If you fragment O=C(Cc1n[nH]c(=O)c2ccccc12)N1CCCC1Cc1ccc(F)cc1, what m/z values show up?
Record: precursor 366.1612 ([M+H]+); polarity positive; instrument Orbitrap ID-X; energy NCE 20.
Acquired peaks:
109.045  2.1
159.055  10.8
163.092  2.5
180.118  60.7
187.050  25.4
204.077  2.6
206.098  2.5
216.077  2.4
366.161  100.0
